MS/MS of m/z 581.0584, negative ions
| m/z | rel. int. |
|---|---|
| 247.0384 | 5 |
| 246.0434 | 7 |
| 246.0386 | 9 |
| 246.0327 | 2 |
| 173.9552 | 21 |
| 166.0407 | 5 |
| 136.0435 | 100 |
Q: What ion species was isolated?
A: [2M-H]-
Q: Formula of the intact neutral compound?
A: C11H14ClNO4S
Q: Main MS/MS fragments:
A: 136.0435 C4H10NO2S-
Q: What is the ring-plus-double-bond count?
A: 5
Q: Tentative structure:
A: CC(C)(C)NS(=O)(=O)c1cc(C(=O)O)ccc1Cl
Q: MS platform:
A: Bruker timsTOF Pro 2
Q: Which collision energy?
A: 60 eV
Q: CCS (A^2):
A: 220.6
